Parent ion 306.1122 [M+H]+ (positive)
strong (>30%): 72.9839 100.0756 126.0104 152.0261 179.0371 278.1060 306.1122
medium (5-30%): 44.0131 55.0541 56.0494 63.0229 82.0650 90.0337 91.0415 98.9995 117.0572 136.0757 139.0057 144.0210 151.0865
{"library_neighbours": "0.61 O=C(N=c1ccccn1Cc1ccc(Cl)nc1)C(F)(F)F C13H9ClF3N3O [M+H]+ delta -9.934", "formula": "C14H16ClN5O", "fragments": "126.0104 C6H5ClN+; 100.0756 C5H10NO+; 91.0415 C6H5N+; 90.0337 C6H4N+; 55.0541 C4H7+", "smiles": "N1(Cc2cn(Cc3cncc(Cl)c3)nn2)CCCCC1=O", "instrument": "Orbitrap ID-X, MSn scans merged into one pseudo-MS2", "collision_energy": "NCE 20/30/40/60 merged"}
